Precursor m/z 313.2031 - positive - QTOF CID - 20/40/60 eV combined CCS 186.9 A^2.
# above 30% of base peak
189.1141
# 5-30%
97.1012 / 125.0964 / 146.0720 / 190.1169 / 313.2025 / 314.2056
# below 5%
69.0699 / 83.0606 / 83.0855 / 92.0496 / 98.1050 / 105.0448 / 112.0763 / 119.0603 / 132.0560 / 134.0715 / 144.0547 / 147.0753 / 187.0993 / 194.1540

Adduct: [M+H]+
Formula: C18H24N4O
Rdbe: 9
Groups: amide, aniline nitrogen, nitrile, pyridine, piperazine
Smiles: N#Cc1ccc(N2CCN(C(=O)CC3CCCCC3)CC2)cn1
